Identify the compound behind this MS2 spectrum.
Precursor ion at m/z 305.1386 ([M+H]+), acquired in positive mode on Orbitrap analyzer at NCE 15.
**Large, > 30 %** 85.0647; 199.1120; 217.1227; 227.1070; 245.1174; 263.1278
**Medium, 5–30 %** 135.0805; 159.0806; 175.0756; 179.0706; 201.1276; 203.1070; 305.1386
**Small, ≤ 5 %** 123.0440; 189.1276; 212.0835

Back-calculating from [M+H]+, 305.1386 - 1.0073 yields a neutral mass of 304.1313 Da.
Only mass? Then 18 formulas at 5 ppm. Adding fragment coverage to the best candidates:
C8H22FN4O5P +0.5 ppm, 99%
C17H20O5 +0.8 ppm, 100%
C11H21N4O4P +4.2 ppm, 93%
Of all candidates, C17H20O5 explains the product ions best (+0.8 ppm, RDBE 8).
Explained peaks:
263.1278 C15H19O4+, loss of ketene (C2H2O)
245.1174 C15H17O3+, loss of acetic acid (C2H4O2)
227.1070 C15H15O2+, loss of C2H6O3
217.1227 C14H17O2+, loss of C3H4O3
199.1120 C14H15O+, loss of C3H6O4
175.0756 C11H11O2+, loss of C6H10O3
85.0647 C5H9O+, loss of C12H12O4
Here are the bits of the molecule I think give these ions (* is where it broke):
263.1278 *OC1c2c(C)coc2C(=O)C23OC2CCC(C)C13C
245.1174 *C1c2c(C)coc2C(=O)C23OC2CCC(C)C13C
Which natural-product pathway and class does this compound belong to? Terpenoids; Sesquiterpenoids; Eremophilane sesquiterpenoids
The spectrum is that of 1,10-Epoxydecompositin, C17H20O5, SMILES CC(=O)OC1c2c(C)coc2C(=O)C23OC2CCC(C)C13C.
A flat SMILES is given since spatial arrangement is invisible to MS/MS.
